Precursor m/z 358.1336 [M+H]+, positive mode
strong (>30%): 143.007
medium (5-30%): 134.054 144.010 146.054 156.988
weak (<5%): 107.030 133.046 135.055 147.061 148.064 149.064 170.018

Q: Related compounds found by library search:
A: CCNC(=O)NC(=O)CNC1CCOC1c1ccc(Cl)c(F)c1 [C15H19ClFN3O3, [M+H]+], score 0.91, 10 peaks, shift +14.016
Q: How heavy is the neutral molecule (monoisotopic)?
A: 357.1255
Q: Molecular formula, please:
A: C16H21ClFN3O3
Q: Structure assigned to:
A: rac-1-(2-{[(2R,3S)-2-(4-chloro-3-fluorophenyl)oxolan-3-yl]amino}propanoyl)-3-ethylurea
Q: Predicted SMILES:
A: c1(F)cc(C2OCCC2NC(C)C(=O)NC(=O)NCC)ccc1Cl
Q: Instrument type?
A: Bruker timsTOF Pro 2
Q: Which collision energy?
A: 60 eV
Q: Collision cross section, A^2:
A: 182.5
